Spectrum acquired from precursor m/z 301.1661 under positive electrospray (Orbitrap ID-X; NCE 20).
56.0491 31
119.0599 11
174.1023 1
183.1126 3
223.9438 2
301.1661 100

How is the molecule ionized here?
[M+H]+
Which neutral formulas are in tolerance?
C16H20N4O2 (+0.7 ppm), C16H28OS2 (+2.2 ppm), C11H23F3N4S (-2.4 ppm), C13H24ClF3N2 (+2.7 ppm), C13H21FN4O3 (-3.1 ppm); 13 CHNOPSFCl formulas within 5 ppm
Proposed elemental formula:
C16H20N4O2
Can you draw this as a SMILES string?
O=C(NC1CCOCC1)N1CC(n2cnc3ccccc32)C1
